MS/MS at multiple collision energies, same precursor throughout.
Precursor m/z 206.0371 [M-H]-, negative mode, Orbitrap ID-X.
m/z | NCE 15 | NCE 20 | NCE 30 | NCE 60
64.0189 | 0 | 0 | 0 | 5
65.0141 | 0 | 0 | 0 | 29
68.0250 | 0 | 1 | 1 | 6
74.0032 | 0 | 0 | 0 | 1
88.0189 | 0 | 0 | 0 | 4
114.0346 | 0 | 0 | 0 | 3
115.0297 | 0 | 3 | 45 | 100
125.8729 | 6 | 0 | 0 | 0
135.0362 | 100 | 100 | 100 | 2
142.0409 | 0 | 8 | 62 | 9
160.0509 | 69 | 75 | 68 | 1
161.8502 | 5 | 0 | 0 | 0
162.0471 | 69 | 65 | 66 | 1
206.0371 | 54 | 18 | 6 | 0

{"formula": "C9H6FN3O2", "smiles": "n1cncn1-c1ccc(C(=O)O)cc1F", "name": "3-fluoro-4-(1H-1,2,4-triazol-1-yl)benzoic acid"}
